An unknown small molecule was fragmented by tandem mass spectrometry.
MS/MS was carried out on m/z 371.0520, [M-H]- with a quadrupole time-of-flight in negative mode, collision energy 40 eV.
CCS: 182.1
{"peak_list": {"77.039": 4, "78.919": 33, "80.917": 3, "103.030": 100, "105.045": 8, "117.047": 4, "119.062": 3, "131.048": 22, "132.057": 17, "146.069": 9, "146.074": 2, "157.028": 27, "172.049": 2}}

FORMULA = C17H17BrN4O
SMILES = O=C(CN(C)c1ccc(C#N)cn1)NC(C)c1cccc(Br)c1
NAME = N-[1-(3-bromophenyl)ethyl]-2-[(5-cyanopyridin-2-yl)(methyl)amino]acetamide
